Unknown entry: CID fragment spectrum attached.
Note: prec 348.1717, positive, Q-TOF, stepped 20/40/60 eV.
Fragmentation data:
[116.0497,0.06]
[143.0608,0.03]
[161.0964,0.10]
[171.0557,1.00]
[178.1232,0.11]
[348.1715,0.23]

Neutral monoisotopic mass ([M+H]+): 348.1717 - 1.0073 = 347.1644 Da
Note: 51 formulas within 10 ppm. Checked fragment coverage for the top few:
C18H22FN3O3 -0.3 ppm, 100%
C9H24F2N7O3P -0.6 ppm, 93%
C21H21N3O2 +3.0 ppm, 100%
C18H25N3O2S -6.7 ppm, 100%
C14H18FN9O +7.5 ppm, 100%
Result: C21H21N3O2 (+3.0 ppm, RDBE 13). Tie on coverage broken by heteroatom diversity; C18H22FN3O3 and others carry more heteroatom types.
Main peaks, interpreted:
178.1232 C11H16NO+, loss of C10H6N2O
171.0557 C10H7N2O+, loss of C11H15NO
161.0964 C11H13O+, loss of C10H9N3O
116.0497 C8H6N+, loss of C13H16N2O2
Explained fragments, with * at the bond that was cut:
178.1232 *N1CCCC1c1ccc(OC)cc1
171.0557 *C(=O)Nc1cccc2cnccc12
161.0964 *CCCC(*)c1ccc(OC)cc1
Conclusion: N-(isoquinolin-5-yl)-2-(4-methoxyphenyl)pyrrolidine-1-carboxamide, C21H21N3O2, COc1ccc(C2CCCN2C(=O)Nc2cccc3cnccc23)cc1.
